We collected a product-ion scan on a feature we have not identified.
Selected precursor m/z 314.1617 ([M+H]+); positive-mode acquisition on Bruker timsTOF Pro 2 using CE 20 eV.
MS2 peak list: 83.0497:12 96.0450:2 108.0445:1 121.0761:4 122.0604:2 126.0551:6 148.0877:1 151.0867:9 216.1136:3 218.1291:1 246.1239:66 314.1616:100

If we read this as [M+H]+, the neutral should be 314.1617 - 1.0073 = 313.1544 Da.
formula_candidates=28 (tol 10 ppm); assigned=C16H19N5O2; error=+1.8 ppm; rdbe=10
So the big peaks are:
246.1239 C13H16N3O2+, loss of C3H4N2
151.0867 C8H11N2O+, loss of C8H9N3O
121.0761 C7H9N2+, loss of C9H11N3O2
83.0497 C5H7O+, loss of C11H13N5O
Substructure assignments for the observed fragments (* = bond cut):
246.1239 *CC1CCOC1c1nnc(-c2c(C)ccn2C)o1
151.0867 *C1OCCC1Cn1cccn1
121.0761 *CCC(*)Cn1cccn1
83.0497 *CC1CCOC1*
Identity: 2-(1,3-dimethyl-1H-pyrrol-2-yl)-5-[(2S,3S)-3-[(1H-pyrazol-1-yl)methyl]oxolan-2-yl]-1,3,4-oxadiazole, C16H19N5O2, structure Cc1ccn(C)c1-c1nnc(C2OCCC2Cn2cccn2)o1.
